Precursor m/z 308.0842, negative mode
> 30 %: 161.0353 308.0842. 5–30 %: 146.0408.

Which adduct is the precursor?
[M-H]-
Top-ranked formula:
C17H12FN3O2
Which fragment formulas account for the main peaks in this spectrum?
161.0353 C8H5N2O2-; 146.0408 C9H5FN-
Tentative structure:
NC(=O)c1cccc(NC(=O)c2cc(F)cc3cccnc23)c1
Instrument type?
Bruker timsTOF Pro 2
Collision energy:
20 eV
Collision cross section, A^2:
176.4
